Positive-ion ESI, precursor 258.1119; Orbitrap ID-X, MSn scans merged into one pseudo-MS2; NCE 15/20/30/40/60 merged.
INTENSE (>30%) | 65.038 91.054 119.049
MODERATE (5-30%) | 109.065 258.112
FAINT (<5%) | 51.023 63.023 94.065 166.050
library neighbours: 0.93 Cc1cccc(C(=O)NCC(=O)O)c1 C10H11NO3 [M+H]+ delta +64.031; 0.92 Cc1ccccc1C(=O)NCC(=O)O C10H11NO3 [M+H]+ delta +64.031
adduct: [M+H]+
formula: C15H15NO3
rdbe: 9
class: Organic oxygen compounds > Organooxygen compounds > Carbonyl compounds
smiles: Cc1ccc(C(=O)c2ccc(CC(=O)O)n2C)cc1
name: tolmetin
